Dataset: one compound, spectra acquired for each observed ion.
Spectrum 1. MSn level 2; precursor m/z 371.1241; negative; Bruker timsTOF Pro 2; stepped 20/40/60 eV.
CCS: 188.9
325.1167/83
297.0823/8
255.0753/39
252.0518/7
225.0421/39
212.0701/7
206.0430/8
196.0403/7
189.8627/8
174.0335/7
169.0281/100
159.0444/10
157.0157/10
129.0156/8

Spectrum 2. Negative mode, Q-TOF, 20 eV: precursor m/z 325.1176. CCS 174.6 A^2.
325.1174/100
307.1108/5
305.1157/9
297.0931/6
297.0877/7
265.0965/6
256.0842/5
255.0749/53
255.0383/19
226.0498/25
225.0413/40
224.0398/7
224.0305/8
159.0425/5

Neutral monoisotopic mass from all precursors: 326.1259 from 371.1241 as [M+HCOO]-, 326.1249 from 325.1176 as [M-H]-.
FORMULA: C16H17F3N2O2
FRAGMENTS: from the [M+HCOO]- precursor, 325.1167 C16H16F3N2O2-, 255.0753 C12H10F3N2O-, 169.0281 C9H4F3-
SMILES: CC1(O)CCN(C(=O)NCC#Cc2cccc(C(F)(F)F)c2)C1
